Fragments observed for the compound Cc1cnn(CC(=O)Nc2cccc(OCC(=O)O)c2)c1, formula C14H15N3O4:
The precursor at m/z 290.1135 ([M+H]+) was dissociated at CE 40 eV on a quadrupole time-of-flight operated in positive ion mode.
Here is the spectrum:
MINOR, <5% at m/z 68.050 83.061 [C4H7N2+] 104.050 [C7H6N+] 121.053 [C7H7NO+].
MODERATE, 5-30% at m/z 122.060 [C7H8NO+] 180.066 [C9H10NO3+].
MAJOR, >30% at m/z 95.061 [C5H7N2+].
Collision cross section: 164.7
